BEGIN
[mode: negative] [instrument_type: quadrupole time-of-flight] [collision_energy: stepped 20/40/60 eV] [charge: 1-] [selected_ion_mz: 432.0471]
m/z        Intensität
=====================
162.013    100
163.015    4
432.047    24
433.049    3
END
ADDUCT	[M-H]-
CANDIDATE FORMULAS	C19H17Cl2N5OS (+3.0 ppm), C12H10F3N9O4S (+3.5 ppm), C20H14F2NO6P (+3.9 ppm), C9H14F6N5O6P (-9.7 ppm); 300 CHNOPSFCl formulas within 10 ppm
FORMULA	C19H17Cl2N5OS
SMILES	C1(NC(=O)c2cnc(-c3ncccn3)s2)CCCN(c2ccc(Cl)cc2Cl)C1
